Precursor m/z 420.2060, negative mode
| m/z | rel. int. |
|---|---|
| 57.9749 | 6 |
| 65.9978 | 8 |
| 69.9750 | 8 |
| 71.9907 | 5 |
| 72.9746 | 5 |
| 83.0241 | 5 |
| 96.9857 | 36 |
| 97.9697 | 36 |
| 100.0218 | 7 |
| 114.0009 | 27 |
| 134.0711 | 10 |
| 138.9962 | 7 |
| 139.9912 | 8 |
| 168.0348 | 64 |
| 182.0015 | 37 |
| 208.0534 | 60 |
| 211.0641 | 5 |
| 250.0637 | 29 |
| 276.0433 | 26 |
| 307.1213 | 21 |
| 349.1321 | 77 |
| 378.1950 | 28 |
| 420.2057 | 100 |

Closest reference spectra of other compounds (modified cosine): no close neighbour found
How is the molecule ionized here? [M-H]-
What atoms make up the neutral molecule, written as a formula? C20H31N5O3S
Based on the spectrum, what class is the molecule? N-arylamides
Predicted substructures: amide; piperidine; pyrrolidine; thiazole
Proposed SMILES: CCCCNC(=O)C1CCN(c2nc(NC(C)=O)c(C(=O)N3CCCC3)s2)CC1
Name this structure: N-BUTYL-1-[4-ACETAMIDO-5-(PYRROLIDINE-1-CARBONYL)-1,3-THIAZOL-2-YL]PIPERIDINE-4-CARBOXAMIDE
Which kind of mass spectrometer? Orbitrap ID-X
Collision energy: NCE 20/30/60 merged
